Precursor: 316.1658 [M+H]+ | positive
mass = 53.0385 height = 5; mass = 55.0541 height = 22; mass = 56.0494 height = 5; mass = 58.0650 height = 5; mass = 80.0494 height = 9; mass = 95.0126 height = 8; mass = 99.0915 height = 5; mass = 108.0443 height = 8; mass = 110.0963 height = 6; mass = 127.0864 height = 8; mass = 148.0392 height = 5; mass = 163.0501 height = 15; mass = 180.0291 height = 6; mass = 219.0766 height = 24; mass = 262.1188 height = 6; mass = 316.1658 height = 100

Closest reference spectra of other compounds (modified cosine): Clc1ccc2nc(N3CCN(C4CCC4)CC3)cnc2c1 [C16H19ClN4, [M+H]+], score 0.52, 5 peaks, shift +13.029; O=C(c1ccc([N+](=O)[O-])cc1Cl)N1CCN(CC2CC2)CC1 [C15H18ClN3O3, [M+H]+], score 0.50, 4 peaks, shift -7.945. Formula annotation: C17H21N3O3. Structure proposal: c1c(C(=O)N2CCCN(C3CCC3)CC2)noc1-c1ccco1. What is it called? (4-cyclobutyl-1,4-diazepan-1-yl)(5-(furan-2-yl)isoxazol-3-yl)methanone. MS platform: Orbitrap ID-X, MSn scans merged into one pseudo-MS2. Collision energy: merged NCE 20/40/45/60.
